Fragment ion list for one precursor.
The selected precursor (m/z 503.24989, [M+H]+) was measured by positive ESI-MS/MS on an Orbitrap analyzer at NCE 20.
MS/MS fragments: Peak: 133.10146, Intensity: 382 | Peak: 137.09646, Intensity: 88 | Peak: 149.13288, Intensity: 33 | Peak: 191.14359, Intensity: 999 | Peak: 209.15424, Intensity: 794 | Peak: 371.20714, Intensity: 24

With [M+H]+ as the ion type, we get M = 503.24989 - 1.0073 = 502.2426.
118 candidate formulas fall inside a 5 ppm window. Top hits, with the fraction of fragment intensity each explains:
C25H34N4O7 -0.3 ppm, 100%
C21H30F4N8O2 -0.3 ppm, 100%
C24H38O11 +2.4 ppm, 100%
Rather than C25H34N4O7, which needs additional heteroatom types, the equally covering C24H38O11 is selected (+2.4 ppm, RDBE 6).
Annotated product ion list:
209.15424 C13H21O2+, loss of C11H18O9
191.14359 C13H19O+, loss of C11H20O10
149.13288 C11H17+, loss of C13H22O11
137.09646 C9H13O+, loss of C15H26O10
133.10146 C10H13+, loss of C14H26O11
Portions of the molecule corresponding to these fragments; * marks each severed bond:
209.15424 *OC(C)C=CC1C(C)=CC(=O)CC1(C)C
191.14359 *C(C)C=CC1C(C)=CC(=O)CC1(C)C
137.09646 *C1C(C)=CC(=O)CC1(C)C
The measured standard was Eriojaposide A (C24H38O11), SMILES CC1=CC(=O)CC(C)(C)C1C=CC(C)OC1OC(COC2OCC(O)C(O)C2O)C(O)C(O)C1O.
